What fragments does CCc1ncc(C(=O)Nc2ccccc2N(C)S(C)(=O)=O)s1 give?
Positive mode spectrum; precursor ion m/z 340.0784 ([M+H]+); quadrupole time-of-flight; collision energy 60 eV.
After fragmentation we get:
high: 99.014 [C4H5NS+] 113.030 [C5H7NS+] 114.037 [C5H8NS+] 119.061 [C7H7N2+] 147.056 [C8H7N2O+] 148.063 [C8H8N2O+]. mid: 145.076.
CCS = 178.2
